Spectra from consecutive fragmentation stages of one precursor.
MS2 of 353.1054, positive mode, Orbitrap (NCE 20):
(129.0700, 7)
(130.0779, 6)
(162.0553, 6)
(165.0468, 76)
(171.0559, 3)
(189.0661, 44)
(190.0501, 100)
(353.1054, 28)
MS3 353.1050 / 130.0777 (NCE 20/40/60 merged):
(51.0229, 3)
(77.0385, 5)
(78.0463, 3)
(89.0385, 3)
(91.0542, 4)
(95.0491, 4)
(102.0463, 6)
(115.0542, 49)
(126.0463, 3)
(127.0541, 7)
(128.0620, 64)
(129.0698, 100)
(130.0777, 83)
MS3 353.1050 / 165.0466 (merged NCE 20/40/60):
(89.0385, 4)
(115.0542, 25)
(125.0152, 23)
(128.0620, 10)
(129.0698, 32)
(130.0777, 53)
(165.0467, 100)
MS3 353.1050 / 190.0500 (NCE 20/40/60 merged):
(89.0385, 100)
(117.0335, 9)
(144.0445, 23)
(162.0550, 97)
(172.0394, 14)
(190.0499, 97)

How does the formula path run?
C20H18ClN2O2+, minus C10H8ClN2O2 gives C10H10+
C20H18ClN2O2+, minus C10H8N2O2 gives C10H10Cl+
{"adduct": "[M+H]+", "formula": "C20H17ClN2O2", "smiles": "O=C(NC1CC(c2cccc(Cl)c2)C1)c1cc2ccccc2c(=O)[nH]1"}
